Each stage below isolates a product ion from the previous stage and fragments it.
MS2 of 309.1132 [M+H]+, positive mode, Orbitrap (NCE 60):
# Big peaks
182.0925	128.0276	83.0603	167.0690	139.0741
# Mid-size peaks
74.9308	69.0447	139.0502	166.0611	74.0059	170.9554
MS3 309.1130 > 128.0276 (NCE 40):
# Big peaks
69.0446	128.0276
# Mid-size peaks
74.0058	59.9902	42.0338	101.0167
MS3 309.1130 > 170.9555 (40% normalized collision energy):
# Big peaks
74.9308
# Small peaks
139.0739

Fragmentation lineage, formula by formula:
C12H17N6O2S+ -(C8H11N3O2)-> C4H6N3S+
Formula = C12H16N6O2S
Smiles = COc1cc(OC)nc(N2CCN(c3cnsn3)CC2)n1
